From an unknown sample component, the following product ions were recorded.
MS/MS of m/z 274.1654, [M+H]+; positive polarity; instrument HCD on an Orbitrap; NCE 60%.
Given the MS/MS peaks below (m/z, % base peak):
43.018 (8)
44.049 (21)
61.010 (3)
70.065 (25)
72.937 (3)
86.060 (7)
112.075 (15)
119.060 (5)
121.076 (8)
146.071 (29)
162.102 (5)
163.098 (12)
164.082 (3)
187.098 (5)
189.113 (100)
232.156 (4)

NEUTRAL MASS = 273.1590
PRECURSOR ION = C14H20N5O+
FRAGMENTS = 189.113 C10H13N4+; 163.098 C8H11N4+; 146.071 C8H8N3+; 112.075 C6H10NO+; 86.060 C4H8NO+; 70.065 C4H8N+; 44.049 C2H6N+; 43.018 C2H3O+
FORMULA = C14H19N5O
RDBE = 8
SMILES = CC(=O)N1CCN(c2ncnc3[nH]c(C)c(C)c23)CC1
